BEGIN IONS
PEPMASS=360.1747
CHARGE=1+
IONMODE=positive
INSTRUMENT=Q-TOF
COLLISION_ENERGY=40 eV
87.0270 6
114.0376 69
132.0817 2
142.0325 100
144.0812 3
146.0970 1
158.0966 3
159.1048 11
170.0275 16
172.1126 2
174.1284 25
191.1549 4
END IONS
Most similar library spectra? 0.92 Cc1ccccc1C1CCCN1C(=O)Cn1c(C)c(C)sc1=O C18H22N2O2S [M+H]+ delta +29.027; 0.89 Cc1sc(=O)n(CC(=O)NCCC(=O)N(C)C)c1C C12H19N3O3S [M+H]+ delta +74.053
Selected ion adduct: [M+H]+
Neutral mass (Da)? 359.1667
Formula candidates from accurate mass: C19H25N3O2S (+1.9 ppm), C16H23F6NO (-2.7 ppm), C9H26FN9OS2 (-3.2 ppm), C14H23F2N7S (-8.2 ppm), C16H21N7O3 (-8.8 ppm); 65 CHNOPSFCl formulas within 10 ppm
State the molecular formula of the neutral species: C19H25N3O2S
What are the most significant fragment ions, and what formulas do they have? 174.1284 C12H16N+; 170.0275 C7H8NO2S+; 159.1048 C11H13N+; 142.0325 C6H8NOS+; 114.0376 C5H8NS+
Deduced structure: C1CC(c2cccc(N(C)C)c2)N(C(=O)Cn2c(C)c(C)sc2=O)C1
